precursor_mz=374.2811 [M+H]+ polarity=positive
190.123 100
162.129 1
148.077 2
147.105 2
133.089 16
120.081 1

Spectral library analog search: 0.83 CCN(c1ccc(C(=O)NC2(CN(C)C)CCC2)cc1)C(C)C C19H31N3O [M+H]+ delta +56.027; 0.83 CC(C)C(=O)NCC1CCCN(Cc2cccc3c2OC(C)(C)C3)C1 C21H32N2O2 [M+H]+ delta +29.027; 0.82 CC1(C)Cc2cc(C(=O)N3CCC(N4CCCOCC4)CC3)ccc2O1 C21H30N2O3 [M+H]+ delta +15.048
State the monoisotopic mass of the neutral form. 373.2729
Neutral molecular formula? C22H35N3O2
Key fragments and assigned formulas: 190.123 C12H16NO+, 133.089 C9H11N+
How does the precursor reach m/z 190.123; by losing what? C10H20N2O
Can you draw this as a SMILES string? CCN(CCC)c1ccc(C(=O)N2CCN(CC3CCOCC3)CC2)cc1
Which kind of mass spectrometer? Bruker timsTOF Pro 2
CE: stepped 20/40/60 eV
CCS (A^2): 204.4
